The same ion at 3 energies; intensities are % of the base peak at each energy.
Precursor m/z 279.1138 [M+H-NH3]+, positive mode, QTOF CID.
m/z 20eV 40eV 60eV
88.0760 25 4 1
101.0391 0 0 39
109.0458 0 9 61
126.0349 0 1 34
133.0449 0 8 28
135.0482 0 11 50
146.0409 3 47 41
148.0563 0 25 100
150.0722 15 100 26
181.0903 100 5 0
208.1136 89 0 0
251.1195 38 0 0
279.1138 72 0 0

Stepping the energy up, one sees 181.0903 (C10H12FNO+) lose its lead to 148.0563 (C9H7FN+).
formula: C14H18FN3O3
smiles: c1cc(F)ccc1C1CN(C(C)C(=O)NC(N)=O)CCO1
